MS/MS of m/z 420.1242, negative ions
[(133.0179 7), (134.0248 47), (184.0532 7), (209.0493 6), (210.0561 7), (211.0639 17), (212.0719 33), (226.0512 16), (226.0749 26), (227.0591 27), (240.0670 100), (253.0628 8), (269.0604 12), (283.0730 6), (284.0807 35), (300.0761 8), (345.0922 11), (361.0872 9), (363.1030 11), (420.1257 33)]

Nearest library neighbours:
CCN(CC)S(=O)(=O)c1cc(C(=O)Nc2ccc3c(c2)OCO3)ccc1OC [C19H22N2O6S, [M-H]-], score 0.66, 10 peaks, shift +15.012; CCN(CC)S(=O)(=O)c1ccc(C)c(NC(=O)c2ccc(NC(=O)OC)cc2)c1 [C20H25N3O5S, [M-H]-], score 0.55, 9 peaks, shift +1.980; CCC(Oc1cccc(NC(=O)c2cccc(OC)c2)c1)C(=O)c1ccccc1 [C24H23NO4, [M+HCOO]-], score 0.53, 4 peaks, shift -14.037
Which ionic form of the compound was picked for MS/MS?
[M-H]-
Molecular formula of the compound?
C19H23N3O6S
Annotate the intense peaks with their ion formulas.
240.0670 C14H10NO3-; 212.0719 C13H10NO2-; 134.0248 C7H4NO2-
Suggested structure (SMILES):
CCN(CC)S(=O)(=O)c1ccc(O)c(NC(=O)c2cccc(OCC(N)=O)c2)c1
Which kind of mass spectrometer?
Bruker timsTOF Pro 2
Collision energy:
40 eV
Collision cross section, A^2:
199.4
